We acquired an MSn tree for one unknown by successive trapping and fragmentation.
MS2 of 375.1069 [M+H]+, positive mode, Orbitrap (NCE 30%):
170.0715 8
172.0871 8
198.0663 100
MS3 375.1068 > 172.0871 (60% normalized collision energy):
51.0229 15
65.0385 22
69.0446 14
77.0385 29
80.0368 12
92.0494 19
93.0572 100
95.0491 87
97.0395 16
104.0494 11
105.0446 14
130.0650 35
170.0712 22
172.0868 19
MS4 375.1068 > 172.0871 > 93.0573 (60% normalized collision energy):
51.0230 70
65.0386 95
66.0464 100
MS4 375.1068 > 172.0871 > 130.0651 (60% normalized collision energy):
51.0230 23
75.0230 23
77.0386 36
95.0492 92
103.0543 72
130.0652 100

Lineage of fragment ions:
C18H14F3N4O2+ -(C8H4F3NO2)-> C10H10N3+ -(C4H3N2)-> C6H7N+
C18H14F3N4O2+ -(C8H4F3NO2)-> C10H10N3+ -(CH2N2)-> C9H8N+
{"formula": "C18H13F3N4O2", "smiles": "N(c1cccc(C(=O)Nc2ccc(OC(F)F)cc2F)c1)c1ncccn1"}
